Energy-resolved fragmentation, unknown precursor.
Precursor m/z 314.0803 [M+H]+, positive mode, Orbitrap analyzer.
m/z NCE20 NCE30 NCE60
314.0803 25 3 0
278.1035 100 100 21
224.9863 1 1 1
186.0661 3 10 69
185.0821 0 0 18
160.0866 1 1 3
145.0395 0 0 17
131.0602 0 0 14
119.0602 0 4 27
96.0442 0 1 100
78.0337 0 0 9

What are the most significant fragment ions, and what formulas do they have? 278.1035 C15H12N5O+; 186.0661 C10H8N3O+; 185.0821 C10H9N4+. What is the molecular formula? C15H12ClN5O. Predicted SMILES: Cc1c(C(=O)Nc2cccnc2Cl)cnn1-c1ccccn1. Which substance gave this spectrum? N-(2-chloro-3-pyridinyl)-5-methyl-1-(2-pyridinyl)-1H-pyrazole-4-carboxamide.
